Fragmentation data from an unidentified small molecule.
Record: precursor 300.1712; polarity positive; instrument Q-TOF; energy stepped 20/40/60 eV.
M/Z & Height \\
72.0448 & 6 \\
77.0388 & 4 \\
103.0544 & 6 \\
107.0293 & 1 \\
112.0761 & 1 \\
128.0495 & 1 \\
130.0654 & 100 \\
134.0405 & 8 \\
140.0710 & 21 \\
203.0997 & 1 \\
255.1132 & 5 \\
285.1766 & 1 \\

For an [M+H]+ ion, the uncharged species has mass 300.1712 - 1.0073 = 299.1639 Da.
We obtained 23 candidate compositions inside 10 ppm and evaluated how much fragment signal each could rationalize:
C8H23FN7O2P +1.5 ppm, 72%
C17H21N3O2 +1.8 ppm, 93%
C10H18FN9O +7.0 ppm, 81%
C15H20F3N3 +10.0 ppm, 76%
Fragment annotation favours C17H21N3O2, with a +1.8 ppm error and RDBE of 9.
Main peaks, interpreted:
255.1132 C15H15N2O2+, loss of dimethylamine or ethylamine (C2H7N)
140.0710 C7H10NO2+, loss of C10H12N2
130.0654 C9H8N+, loss of C8H14N2O2
77.0388 C6H5+, loss of C11H17N3O2; phenyl
72.0448 C3H6NO+, loss of C14H16N2O
Explained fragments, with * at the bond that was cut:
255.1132 *C(=O)C1CC1C(=O)N(C)Cc1cccc2[nH]ccc12
140.0710 *C(=O)C1CC1C(=O)N(C)C
130.0654 *Cc1cccc2[nH]ccc12
72.0448 *C(=O)N(C)C
The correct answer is (1S,2R)-N1-[(1H-indol-4-yl)methyl]-N1,N2,N2-trimethylcyclopropane-1,2-dicarboxamide, C17H21N3O2, SMILES C(c1cccc2[nH]ccc12)N(C)C(=O)C1CC1C(=O)N(C)C.
